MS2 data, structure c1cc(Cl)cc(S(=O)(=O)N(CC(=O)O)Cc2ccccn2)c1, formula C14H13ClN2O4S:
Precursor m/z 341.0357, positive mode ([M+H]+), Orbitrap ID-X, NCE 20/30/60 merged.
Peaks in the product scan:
65.038 21, 92.049 21 C6H6N+, 93.057 100 C6H7N+, 110.060 85, 119.060 18 C7H7N2+, 121.076 20 C7H9N2+, 295.031 91 C13H12ClN2O2S+, 341.036 44 C14H14ClN2O4S+
